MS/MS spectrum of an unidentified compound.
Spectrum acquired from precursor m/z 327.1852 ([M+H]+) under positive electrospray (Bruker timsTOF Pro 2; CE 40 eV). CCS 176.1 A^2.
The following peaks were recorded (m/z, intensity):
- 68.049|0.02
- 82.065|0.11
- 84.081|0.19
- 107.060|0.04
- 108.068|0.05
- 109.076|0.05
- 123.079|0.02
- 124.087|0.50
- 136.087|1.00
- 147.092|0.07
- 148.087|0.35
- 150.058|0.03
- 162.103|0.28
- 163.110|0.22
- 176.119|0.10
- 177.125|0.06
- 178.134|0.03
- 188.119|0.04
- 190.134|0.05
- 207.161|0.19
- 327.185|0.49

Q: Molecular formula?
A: C15H26N4O2S
Q: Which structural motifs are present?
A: sulfonamide; pyrrolidine; pyrimidine
Q: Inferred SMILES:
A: c1(C)nc(NCC2CCN(S(=O)(=O)CCCC)C2)ncc1C
